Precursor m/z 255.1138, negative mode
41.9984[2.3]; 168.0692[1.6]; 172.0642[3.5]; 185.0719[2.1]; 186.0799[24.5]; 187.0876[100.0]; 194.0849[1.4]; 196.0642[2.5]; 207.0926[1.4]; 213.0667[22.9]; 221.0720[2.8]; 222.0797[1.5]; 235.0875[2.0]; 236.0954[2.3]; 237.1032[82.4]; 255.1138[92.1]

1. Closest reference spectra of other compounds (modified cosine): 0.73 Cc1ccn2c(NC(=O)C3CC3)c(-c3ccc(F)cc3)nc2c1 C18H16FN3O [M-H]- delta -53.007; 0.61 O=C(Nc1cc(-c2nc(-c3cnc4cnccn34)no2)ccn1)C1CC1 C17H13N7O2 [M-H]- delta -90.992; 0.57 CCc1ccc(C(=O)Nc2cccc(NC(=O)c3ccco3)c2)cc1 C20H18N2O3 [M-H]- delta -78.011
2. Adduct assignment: [M-H]-
3. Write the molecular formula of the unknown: C15H16N2O2
4. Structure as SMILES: Cc1cc2[nH]c(=O)cc(C)c2cc1NC(=O)C1CC1
5. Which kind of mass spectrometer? Orbitrap ID-X, MSn scans merged into one pseudo-MS2
6. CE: merged NCE 20/40/45/60
